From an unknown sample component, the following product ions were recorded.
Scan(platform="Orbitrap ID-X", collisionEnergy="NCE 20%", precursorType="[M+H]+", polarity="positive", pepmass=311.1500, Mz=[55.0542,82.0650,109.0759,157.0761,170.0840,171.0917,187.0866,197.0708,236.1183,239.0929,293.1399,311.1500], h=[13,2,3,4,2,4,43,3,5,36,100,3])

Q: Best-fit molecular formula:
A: C17H18N4O2
Q: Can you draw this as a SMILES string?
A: OC(c1ccccc1)c1cnn(Cc2nc(CC3CC3)no2)c1
